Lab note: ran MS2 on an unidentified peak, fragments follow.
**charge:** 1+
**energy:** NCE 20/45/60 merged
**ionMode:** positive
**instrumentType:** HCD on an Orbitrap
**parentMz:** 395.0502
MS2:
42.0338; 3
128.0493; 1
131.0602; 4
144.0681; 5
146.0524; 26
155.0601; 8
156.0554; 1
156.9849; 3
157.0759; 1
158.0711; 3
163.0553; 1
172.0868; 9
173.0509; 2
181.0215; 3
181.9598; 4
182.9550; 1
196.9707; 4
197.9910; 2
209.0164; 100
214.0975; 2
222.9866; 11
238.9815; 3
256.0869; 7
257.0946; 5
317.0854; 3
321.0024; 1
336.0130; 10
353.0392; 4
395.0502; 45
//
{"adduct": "[M+H]+", "formula": "C19H15BrN4O", "groups": "amide; benzene ring; aryl bromide", "smiles": "CC(=O)N1N=C(c2ccc(Br)cc2)CC1c1ccc2nccnc2c1"}
